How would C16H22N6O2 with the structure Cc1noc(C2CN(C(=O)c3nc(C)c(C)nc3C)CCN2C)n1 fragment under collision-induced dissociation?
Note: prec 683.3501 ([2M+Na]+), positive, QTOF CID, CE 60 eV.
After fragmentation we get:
98.0846:7%
150.0695:2%
247.1539:20%
249.1599:3%
269.1380:100%
Ion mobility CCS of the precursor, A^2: 248.3
